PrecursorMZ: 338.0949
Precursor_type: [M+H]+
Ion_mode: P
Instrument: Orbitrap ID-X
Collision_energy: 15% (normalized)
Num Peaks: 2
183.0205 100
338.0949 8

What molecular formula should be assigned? C17H17ClFNO3
Compound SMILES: OC(CNCc1cc(Cl)c2c(c1)OCCO2)c1ccccc1F
